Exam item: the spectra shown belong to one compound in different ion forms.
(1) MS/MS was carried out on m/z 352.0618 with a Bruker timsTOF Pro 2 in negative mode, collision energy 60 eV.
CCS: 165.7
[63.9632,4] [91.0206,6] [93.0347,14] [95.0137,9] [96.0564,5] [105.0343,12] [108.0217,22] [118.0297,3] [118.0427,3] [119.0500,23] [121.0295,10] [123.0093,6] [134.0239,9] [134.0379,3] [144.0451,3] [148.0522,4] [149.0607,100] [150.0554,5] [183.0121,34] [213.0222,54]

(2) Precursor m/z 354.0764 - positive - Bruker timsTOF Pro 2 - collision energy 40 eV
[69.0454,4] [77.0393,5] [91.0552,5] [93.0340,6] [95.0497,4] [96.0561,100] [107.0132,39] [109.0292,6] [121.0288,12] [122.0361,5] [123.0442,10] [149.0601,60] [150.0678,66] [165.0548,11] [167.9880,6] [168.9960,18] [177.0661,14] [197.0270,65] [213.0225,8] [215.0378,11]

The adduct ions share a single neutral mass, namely 353.0691 from 352.0618 as [M-H]-; 353.0691 from 354.0764 as [M+H]+.
1. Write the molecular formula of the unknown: C14H15N3O6S
2. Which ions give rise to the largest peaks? from the [M+H]+ precursor, 197.0270 C9H9O3S+; 168.9960 C7H5O3S+; 149.0601 C9H9O2+; 107.0132 C6H3O2+; 96.0561 C4H6N3+
3. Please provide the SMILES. O=S(=O)(Nc1cnn(C)c1C(=O)O)c1ccc2c(c1)OCCCO2
